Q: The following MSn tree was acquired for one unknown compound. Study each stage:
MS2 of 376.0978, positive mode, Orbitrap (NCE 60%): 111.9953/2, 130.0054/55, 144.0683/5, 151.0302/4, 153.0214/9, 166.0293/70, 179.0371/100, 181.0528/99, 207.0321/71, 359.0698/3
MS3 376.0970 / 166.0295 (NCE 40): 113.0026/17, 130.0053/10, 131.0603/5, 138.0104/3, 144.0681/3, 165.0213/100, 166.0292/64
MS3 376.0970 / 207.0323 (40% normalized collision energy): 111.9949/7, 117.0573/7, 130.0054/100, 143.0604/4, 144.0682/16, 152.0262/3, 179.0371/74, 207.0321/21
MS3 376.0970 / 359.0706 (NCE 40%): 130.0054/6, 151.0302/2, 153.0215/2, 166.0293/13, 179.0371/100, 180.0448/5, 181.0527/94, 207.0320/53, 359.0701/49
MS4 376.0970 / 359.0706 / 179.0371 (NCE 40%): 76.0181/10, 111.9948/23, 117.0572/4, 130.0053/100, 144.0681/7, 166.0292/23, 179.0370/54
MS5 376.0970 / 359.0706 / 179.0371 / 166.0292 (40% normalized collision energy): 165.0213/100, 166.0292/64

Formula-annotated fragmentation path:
C17H16ClFN5O2+, minus C9H11ClN4 gives C8H5FNO2+
C17H16ClFN5O2+, minus C7H8FN3O gives C10H8ClN2O+
C17H16ClFN5O2+, minus H3N gives C17H13ClFN4O2+, minus C8H5FN2O2 gives C9H8ClN2+, minus CH gives C8H7ClN2+
PRECURSOR_TYPE: [M+H]+. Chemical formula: C17H15ClFN5O2. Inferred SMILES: CCc1nc2ccc(Cl)cn2c1C(=O)Nc1ccc(F)c(NC(N)=O)c1.
